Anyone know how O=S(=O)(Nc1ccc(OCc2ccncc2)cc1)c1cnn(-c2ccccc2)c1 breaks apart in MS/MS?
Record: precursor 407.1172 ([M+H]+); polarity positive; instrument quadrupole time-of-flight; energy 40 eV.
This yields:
strong (>30%): 93.058 [C6H7N+]
medium (5-30%): 92.050 [C6H6N+] 199.087 [C12H11N2O+]
weak (<5%): 108.045 [C6H6NO+] 207.023
Ion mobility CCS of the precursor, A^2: 188.8
